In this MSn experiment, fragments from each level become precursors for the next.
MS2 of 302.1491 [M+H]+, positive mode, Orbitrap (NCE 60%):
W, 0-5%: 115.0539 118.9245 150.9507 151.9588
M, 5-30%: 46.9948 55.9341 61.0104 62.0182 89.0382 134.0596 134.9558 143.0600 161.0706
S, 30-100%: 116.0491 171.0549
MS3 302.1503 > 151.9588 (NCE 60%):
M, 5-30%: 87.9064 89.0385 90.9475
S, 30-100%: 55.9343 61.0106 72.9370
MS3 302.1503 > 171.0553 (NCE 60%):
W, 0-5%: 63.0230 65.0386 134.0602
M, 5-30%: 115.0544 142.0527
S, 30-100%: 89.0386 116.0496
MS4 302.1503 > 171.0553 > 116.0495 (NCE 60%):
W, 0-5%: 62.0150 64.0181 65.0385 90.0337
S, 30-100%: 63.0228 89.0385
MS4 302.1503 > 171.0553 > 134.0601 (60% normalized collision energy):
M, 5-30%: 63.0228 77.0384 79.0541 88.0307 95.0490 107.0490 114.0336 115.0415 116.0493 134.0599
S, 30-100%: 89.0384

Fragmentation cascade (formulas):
C16H20N3O3+ -(C6H13NO2)-> C10H7N2O+ -(C2HNO)-> C8H6N+
MolecularFormula: C16H19N3O3
Translate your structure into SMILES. CC1COC(CO)CN1C(=O)c1ccc(-c2cn[nH]c2)cc1
